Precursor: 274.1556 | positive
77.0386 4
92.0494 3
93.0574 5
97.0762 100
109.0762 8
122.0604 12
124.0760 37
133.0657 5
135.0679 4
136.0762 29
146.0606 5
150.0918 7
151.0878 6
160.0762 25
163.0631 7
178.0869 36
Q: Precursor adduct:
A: [M+H]+
Q: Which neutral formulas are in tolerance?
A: C15H19N3O2 (+2.2 ppm), C13H24NO3P (-3.9 ppm), C10H20ClN7 (+5.3 ppm), C9H21F2N3O4 (-6.2 ppm); 12 CHNOPSFCl formulas within 10 ppm
Q: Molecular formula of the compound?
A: C15H19N3O2
Q: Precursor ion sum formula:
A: C15H20N3O2+
Q: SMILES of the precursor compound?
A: COc1ccc(NC(=O)CCn2nc(C)cc2C)cc1
Q: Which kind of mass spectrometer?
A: Bruker timsTOF Pro 2
Q: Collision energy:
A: 40 eV
Q: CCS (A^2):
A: 167.2
